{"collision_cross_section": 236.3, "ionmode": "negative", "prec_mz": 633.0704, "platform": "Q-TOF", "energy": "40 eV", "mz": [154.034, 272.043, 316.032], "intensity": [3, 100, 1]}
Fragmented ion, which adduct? [2M-H]-. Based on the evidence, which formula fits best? C12H15NO5S2. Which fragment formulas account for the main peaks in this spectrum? 272.043 C11H14NO3S2-. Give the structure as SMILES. CCN(C(=O)c1ccc(C(=O)O)s1)C1CCS(=O)(=O)C1. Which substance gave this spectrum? 5-[(1,1-dioxo-1lambda6-thiolan-3-yl)(ethyl)carbamoyl]thiophene-2-carboxylic acid.
